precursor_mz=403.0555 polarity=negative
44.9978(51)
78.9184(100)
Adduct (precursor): [M-H]-. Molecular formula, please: C21H17BrN4. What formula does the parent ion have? C21H16BrN4-. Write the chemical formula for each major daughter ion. 78.9184 Br-. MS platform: Orbitrap ID-X. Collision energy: NCE 60.
